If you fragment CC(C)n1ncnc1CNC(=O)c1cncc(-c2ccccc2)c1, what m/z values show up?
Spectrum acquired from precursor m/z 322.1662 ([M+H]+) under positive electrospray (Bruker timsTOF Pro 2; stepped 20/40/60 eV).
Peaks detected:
82.040; 0.04
124.087; 0.06
127.055; 0.52
153.057; 0.05
154.065; 1.00
156.080; 0.02
181.077; 0.02
182.061; 0.60
211.087; 0.06
262.109; 0.03
280.120; 0.52
322.167; 0.45
CCS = 187.9
